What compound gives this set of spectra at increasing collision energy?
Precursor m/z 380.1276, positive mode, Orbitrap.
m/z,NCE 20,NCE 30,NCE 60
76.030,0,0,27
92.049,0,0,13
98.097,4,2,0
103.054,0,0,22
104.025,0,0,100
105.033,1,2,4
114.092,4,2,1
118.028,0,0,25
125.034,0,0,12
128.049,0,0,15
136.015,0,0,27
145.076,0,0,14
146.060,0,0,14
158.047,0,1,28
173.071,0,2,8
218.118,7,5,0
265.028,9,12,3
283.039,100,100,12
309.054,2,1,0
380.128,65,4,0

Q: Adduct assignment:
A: [M+H]+
Q: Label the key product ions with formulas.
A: 265.028 C11H9N2O4S+; 146.060 C9H8NO+; 118.028 C7H4NO+; 92.049 C6H6N+; 76.030 C6H4+
Q: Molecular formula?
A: C17H21N3O5S
Q: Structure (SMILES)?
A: Cc1cc(NS(=O)(=O)c2cccc(C(=O)N3CCOCC(C)C3)c2)no1
